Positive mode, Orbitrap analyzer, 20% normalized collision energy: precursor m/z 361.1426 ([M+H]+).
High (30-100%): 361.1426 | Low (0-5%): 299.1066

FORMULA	C18H21ClN4O2
SMILES	c12nc(C)cc(NCCOCCO)n1nc(-c1ccc(Cl)cc1)c2C
